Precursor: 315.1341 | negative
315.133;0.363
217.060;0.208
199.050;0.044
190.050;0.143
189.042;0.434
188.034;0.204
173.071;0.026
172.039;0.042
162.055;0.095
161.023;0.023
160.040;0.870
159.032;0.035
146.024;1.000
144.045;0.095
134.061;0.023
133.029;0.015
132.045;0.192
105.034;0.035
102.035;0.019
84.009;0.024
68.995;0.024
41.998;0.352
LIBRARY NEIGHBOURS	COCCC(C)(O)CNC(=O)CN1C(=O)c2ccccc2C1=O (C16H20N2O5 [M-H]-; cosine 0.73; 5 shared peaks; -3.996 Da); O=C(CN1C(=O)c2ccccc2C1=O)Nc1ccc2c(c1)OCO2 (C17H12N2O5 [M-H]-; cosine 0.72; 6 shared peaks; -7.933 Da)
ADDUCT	[M-H]-
NEUTRAL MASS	316.1423
CANDIDATE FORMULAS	C17H20N2O4 (-2.9 ppm), C8H22FN6O4P (-3.3 ppm), C11H25ClN2O6 (+4.0 ppm); 21 CHNOPSFCl formulas within 5 ppm
FORMULA	C17H20N2O4
SMILES	O=c1[nH]n(CC2COC3(CCCCC3)O2)c(=O)c2ccccc12
INSTRUMENT	Orbitrap ID-X, MSn scans merged into one pseudo-MS2
COLLISION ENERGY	stepped or merged NCE 20/30/40/60
